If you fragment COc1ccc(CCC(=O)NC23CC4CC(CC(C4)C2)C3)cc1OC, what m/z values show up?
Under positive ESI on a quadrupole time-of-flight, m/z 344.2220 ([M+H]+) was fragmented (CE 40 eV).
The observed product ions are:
- +++ (30-100%): 135.117
- ++ (5-30%): 107.086 / 93.070
- + (0-5%): 79.055
Ion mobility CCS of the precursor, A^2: 188.0
